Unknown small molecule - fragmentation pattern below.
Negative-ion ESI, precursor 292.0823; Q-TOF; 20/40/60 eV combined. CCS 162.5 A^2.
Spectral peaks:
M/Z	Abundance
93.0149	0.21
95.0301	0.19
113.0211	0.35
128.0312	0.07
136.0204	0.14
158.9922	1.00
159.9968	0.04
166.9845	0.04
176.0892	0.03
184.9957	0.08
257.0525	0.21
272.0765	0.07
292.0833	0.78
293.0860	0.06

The [M-H]- assignment implies a neutral mass of 292.0823 + 1.0073 = 293.0896 Da.
Mass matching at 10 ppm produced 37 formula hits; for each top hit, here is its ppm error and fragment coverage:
C12H17F2NO3S -0.5 ppm, 94%
C8H16N5O5P +2.3 ppm, 66%
C15H16FNO2S +3.4 ppm, 83%
C10H17ClFN5S +6.3 ppm, 71%
C12H14F3NO4 +7.1 ppm, 79%
With C12H17F2NO3S, the peak at m/z 113.0211 becomes C6H3F2-; with C15H16FNO2S it stays unassigned.
Preferred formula C12H17F2NO3S -- -0.5 ppm, RDBE 4, strongest fragment support.
Interpreting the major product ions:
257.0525 C11H12FNO3S-, loss of CH4F
158.9922 C6H4FO2S-, loss of C6H12FNO
113.0211 C6H3F2-, loss of C6H13NO3S
95.0301 C6H4F-, loss of C6H12FNO3S
93.0149 C6H2F-, loss of C6H14FNO3S
Fragment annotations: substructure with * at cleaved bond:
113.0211 *c1cccc(F)c1F
The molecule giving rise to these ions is COC(CNS(=O)(=O)c1cccc(F)c1F)C(C)C (C12H17F2NO3S).
